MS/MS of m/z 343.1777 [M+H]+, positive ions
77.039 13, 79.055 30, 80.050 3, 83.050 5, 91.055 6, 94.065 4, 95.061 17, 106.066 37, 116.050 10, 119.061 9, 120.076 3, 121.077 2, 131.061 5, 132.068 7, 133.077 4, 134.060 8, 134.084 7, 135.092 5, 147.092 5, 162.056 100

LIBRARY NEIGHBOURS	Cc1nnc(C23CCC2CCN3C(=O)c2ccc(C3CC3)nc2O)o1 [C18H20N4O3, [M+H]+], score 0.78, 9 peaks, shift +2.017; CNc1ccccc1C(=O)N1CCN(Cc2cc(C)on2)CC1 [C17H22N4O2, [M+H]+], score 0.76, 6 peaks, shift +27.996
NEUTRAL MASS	342.1692
CANDIDATE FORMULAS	C14H30O7S (-2.3 ppm), C18H22N4O3 (+3.6 ppm), C15H26N4O3S (-6.2 ppm), C16H32Cl2O3 (-7.1 ppm), C18H25ClF2N2 (+8.7 ppm); 46 CHNOPSFCl formulas within 10 ppm
FORMULA	C18H22N4O3
PRECURSOR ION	C18H23N4O3+
FRAGMENTS	162.056 C9H8NO2+, 134.084 C8H10N2+, 134.060 C8H8NO+, 132.068 C8H8N2+, 119.061 C7H7N2+, 116.050 C8H6N+, 106.066 C7H8N+, 95.061 C5H7N2+
NAME	rac-6-cyclopropyl-2-hydroxy-N-{[(2R,3S)-2-(1-methyl-1H-pyrazol-4-yl)oxolan-3-yl]methyl}pyridine-3-carboxamide
SMILES	c1(C2OCCC2CNC(=O)c2ccc(C3CC3)nc2O)cnn(C)c1
INSTRUMENT	Bruker timsTOF Pro 2
COLLISION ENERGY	60 eV
CCS	188.1
